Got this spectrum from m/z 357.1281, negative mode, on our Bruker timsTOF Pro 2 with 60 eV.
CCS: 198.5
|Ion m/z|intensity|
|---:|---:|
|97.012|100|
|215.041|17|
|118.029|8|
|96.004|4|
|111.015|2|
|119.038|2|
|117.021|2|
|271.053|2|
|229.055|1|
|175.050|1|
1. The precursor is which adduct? [M-H]-
2. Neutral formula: C19H22N2O3S
3. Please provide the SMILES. Cc1cc(C(=O)Nc2ccc(C(=O)N(C)C3CCOCC3)cc2)cs1
